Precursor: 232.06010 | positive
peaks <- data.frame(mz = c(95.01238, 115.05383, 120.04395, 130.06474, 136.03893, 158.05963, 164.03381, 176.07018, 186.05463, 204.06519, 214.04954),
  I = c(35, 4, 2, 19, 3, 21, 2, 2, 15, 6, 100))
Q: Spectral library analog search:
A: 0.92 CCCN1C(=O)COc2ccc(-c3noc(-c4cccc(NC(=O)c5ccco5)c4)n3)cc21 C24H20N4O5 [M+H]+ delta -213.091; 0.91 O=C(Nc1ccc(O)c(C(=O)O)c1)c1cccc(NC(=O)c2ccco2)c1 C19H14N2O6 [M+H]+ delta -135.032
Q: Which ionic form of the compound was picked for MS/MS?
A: [M+H]+
Q: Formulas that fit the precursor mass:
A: C12H9NO4 (-1.4 ppm), C6H10N5O3P (+3.0 ppm), C7H9F4NO3 (+4.2 ppm), C13H10FNS (+4.4 ppm), C5H15ClN3O3P (-4.9 ppm); 7 CHNOPSFCl formulas within 5 ppm
Q: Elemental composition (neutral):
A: C12H9NO4
Q: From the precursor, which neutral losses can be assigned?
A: H2O (water) to 214.04954, CO (carbon monoxide) to 204.06519, CH2O2 (formic acid (or H2O + CO)) to 186.05463
Q: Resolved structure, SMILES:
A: O=C(O)c1cccc(NC(=O)c2ccco2)c1
Q: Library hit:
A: 3-(furan-2-amido)benzoic acid
Q: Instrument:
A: Orbitrap ID-X
Q: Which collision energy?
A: NCE 30
